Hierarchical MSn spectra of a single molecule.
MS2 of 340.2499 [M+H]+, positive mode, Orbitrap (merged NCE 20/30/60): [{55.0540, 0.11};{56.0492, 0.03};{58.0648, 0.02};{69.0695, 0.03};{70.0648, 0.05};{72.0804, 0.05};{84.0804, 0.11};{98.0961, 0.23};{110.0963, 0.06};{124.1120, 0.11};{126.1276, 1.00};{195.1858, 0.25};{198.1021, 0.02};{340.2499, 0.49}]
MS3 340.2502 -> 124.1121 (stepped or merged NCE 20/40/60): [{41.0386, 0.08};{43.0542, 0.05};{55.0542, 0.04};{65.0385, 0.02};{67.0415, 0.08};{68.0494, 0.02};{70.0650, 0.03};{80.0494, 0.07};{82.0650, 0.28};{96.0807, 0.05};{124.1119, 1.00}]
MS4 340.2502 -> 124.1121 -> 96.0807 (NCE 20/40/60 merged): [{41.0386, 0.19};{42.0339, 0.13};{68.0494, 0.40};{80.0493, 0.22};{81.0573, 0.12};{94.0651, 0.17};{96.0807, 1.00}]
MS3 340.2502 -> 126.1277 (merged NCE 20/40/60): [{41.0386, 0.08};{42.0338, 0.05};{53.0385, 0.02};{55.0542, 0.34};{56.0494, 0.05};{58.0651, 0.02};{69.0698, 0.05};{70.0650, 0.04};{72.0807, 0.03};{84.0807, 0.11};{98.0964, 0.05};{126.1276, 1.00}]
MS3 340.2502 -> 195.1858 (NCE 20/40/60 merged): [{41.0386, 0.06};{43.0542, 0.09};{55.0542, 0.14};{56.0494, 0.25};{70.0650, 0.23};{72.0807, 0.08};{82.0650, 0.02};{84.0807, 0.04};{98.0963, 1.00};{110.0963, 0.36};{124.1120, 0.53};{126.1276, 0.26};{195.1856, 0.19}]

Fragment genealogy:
C20H30N5+ -(C12H16N4)-> C8H14N+ -(C2H4)-> C6H10N+
C20H30N5+ -(C12H14N4)-> C8H16N+
C20H30N5+ -(C8H7N3)-> C12H23N2+
- Which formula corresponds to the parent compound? C20H29N5
- Report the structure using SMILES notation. C1CCC(c2nc(-c3ccccc3)n[nH]2)N1C1CCN(CCC)CC1
- Name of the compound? 4-[2-(5-PHENYL-4H-1,2,4-TRIAZOL-3-YL)PYRROLIDIN-1-YL]-1-PROPYLPIPERIDINE
